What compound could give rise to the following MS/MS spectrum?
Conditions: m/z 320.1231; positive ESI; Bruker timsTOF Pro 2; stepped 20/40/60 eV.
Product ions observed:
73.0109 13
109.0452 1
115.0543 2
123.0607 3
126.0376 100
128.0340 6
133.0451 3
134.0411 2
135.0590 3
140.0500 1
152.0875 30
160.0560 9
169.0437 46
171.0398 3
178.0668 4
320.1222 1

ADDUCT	[M+H]+
NEUTRAL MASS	319.1155
PRECURSOR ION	C16H19FN3OS+
FRAGMENTS	169.0437 C7H9N2OS+, 152.0875 C9H11FN+, 126.0376 C6H8NS+
FORMULA	C16H18FN3OS
RDBE	9
GROUPS	urea, benzene ring, thiazole, aryl fluoride
SMILES	Cc1cnc(C(C)NC(=O)N2CCc3ccc(F)cc3C2)s1
